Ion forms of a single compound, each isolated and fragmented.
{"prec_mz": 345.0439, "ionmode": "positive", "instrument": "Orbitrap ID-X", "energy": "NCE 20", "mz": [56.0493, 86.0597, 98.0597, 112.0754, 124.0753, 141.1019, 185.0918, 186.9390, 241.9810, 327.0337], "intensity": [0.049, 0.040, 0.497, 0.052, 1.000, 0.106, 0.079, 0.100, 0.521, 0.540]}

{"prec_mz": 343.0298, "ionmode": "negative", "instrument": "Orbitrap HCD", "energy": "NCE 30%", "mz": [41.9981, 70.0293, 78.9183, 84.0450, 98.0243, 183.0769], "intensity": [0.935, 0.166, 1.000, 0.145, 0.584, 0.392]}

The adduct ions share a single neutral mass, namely 344.0366 from 345.0439 as [M+H]+; 344.0371 from 343.0298 as [M-H]-.
FORMULA: C13H17BrN2O4
FRAGMENTS: from the [M-H]- precursor, 183.0769 C8H11N2O3-, 98.0243 C4H4NO2-, 78.9183 Br-, 70.0293 C3H4NO-, 41.9981 CNO-
SMILES: Cc1cc(C(=O)NCC(O)CN2CCCC2=O)oc1Br
